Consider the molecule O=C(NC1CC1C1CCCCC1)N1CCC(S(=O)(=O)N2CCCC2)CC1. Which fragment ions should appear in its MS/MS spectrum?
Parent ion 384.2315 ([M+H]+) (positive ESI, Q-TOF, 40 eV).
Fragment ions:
+++ > 30 % | 98.0608 [C5H8NO+]
++ 5–30 % | 84.0816 [C5H10N+]; 110.0607 [C6H8NO+]; 134.0277 [C4H8NO2S+]
+ ≤ 5 % | 70.0660 [C4H8N+]; 118.0327 [C4H8NOS+]; 148.0436 [C5H10NO2S+]; 166.1231 [C10H16NO+]; 181.1338 [C10H17N2O+]
